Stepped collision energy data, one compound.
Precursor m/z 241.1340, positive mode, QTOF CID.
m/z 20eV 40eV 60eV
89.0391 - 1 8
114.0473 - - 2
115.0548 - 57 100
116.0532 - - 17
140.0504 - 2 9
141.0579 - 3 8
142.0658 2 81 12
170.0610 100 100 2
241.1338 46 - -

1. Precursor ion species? [M+H]+
2. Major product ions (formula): 170.0610 C11H8NO+; 142.0658 C10H8N+
3. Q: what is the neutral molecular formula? C15H16N2O
4. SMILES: N1(C(=O)c2cccc3ccc(C)nc23)CCCC1
